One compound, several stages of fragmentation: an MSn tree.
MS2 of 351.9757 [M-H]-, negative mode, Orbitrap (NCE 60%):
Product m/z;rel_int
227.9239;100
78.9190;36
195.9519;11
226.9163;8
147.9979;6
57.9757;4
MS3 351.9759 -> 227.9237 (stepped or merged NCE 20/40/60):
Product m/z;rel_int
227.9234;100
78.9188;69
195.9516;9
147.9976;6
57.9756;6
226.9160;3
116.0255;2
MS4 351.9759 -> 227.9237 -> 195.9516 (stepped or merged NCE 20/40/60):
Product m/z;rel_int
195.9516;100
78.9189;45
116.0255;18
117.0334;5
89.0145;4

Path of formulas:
C13H11BrN3O2S- -(C7H8O2)-> C6H3BrN3S- -(S)-> C6H3BrN3-
1. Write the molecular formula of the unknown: C13H12BrN3O2S
2. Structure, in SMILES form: O=C1OC(CSc2nc3ncc(Br)cc3[nH]2)CC12CC2
